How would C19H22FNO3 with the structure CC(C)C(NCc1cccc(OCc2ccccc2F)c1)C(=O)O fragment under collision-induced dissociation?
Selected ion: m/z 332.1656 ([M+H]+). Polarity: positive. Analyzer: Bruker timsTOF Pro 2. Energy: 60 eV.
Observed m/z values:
intense, over 30%: 109.0453 | moderate, 5 to 30%: 83.0300 159.0610 | faint, up to 5%: 165.0706 196.0692 152.0625 171.0612 133.0453
CCS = 177.2
